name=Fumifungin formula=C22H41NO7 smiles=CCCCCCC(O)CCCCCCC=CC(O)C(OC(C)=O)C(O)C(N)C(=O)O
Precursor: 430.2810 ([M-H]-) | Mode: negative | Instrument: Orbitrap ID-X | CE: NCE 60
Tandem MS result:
# Ion m/z, INTENSITY, annotation
41.998, 4, 
58.029, 8, C2H4NO-
70.029, 3, C3H4NO-
71.014, 4, C3H3O2-
72.045, 6, C3H6NO-
74.024, 100, C2H4NO2-
98.024, 13, C4H4NO2-
116.035, 23, C4H6NO3-
